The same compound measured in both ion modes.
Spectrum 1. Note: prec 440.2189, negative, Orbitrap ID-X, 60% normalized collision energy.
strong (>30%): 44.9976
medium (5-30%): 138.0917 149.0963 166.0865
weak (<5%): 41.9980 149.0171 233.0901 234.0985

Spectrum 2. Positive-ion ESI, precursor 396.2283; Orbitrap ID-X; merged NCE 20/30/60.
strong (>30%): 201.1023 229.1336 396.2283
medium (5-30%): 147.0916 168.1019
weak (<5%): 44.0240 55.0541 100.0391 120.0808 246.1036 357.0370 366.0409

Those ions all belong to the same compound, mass 395.2207 from 440.2189 as [M+HCOO]-; 395.2210 from 396.2283 as [M+H]+.
Neutral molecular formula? C23H29N3O3. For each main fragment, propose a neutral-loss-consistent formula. from the [M+HCOO]- precursor, 41.9980 CNO-. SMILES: C1CCC(NC(=O)C2CC(=O)N(c3ccc4c(c3)CCN4C(=O)C3CCC3)C2)C1.
